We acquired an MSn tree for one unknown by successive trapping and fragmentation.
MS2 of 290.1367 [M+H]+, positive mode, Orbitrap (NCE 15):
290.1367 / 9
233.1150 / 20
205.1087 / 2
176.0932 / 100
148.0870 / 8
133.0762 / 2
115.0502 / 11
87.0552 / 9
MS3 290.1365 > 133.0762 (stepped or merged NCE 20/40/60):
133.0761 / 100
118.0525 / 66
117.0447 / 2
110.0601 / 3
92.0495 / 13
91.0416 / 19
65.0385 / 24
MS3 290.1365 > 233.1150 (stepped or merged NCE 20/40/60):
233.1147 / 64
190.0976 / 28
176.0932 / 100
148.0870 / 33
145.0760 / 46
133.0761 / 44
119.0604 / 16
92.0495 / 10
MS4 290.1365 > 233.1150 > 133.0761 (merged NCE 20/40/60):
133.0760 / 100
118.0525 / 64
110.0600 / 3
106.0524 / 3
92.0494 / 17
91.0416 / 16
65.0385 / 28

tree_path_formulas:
C12H16N7O2+ -(C4H7N5O2)-> C8H9N2+
C12H16N7O2+ -(C2H3NO)-> C10H13N6O+ -(C2H4N4O)-> C8H9N2+
Q: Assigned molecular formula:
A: C12H15N7O2
Q: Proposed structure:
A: Cn1nnnc1-c1cccc(NC(=O)CNC(=O)CN)c1
Q: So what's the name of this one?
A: 2-amino-N-({[3-(1-methyl-1H-1,2,3,4-tetrazol-5-yl)phenyl]carbamoyl}methyl)acetamide
